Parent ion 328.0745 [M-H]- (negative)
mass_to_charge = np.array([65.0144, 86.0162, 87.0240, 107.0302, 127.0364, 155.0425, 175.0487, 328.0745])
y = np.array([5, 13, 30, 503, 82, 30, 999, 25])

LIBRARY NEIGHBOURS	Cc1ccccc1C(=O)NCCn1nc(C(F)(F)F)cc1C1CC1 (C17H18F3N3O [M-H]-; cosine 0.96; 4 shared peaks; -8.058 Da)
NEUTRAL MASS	329.0810
CANDIDATE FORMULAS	C10H17ClF5NO3 (+0.2 ppm), C18H16ClNO3 (-0.3 ppm), C9H17F5NO4P (+0.7 ppm), C14H14F3N3OS (+2.5 ppm), C14H17FNO5P (-3.2 ppm); 36 CHNOPSFCl formulas within 5 ppm
FORMULA	C14H14F3N3OS
PRECURSOR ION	C14H13F3N3OS-
FRAGMENTS	175.0487 C7H6F3N2-; 155.0425 C7H5F2N2-
SMILES	C(Cn1nc(C(F)(F)F)cc1C1CC1)NC(=O)c1ccsc1
INSTRUMENT	Orbitrap ID-X, MSn scans merged into one pseudo-MS2
COLLISION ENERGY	merged NCE 20/30/40/60
